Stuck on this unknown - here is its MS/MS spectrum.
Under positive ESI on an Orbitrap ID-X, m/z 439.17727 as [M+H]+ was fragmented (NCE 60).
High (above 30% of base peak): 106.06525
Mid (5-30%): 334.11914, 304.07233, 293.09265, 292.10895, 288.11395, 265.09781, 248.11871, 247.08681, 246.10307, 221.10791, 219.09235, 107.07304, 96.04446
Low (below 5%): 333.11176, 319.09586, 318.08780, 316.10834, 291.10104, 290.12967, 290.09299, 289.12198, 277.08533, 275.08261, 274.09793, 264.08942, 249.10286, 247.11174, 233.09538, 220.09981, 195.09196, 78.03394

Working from [M+H]+: M = 439.17727 - 1.0073 = 438.1700 Da.
Against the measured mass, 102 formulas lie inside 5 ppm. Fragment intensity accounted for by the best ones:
C13H21F3N10O4 +0.1 ppm, 95%
C19H22N10OS +0.3 ppm, 100%
C23H23FN4O4 -0.8 ppm, 100%
C17H24FN8O3P +1.6 ppm, 97%
C26H22N4O3 +1.8 ppm, 100%
Equal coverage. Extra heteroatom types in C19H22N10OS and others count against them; C26H22N4O3 stands (+1.8 ppm, RDBE 18).
Explaining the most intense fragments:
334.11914 C19H16N3O3+, loss of C7H7N
292.10895 C17H14N3O2+, loss of C9H9NO
288.11395 C18H14N3O+, loss of C8H9NO2
221.10791 C15H13N2+, loss of C11H10N2O3
219.09235 C15H11N2+, loss of C11H12N2O3
106.06525 C7H8N+, loss of C19H15N3O3
96.04446 C5H6NO+, loss of C21H17N3O2
Verdict: Cc1noc(C)c1-c1cnc2c(-c3ccc(C(=O)O)cc3)cn(C(C)c3ccccn3)c2c1 (formula C26H22N4O3).
Identify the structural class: Pyrroles / Substituted pyrroles
